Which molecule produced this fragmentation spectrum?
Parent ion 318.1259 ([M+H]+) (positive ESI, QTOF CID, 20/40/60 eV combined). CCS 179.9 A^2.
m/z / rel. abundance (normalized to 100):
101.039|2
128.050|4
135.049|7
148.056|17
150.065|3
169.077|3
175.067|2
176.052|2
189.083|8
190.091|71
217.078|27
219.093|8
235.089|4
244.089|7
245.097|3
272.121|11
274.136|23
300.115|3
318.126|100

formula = C16H16FN3O3
smiles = Cc1cc(C)n(-c2ccc(C(=O)NC3(C(=O)O)CC3)cc2F)n1
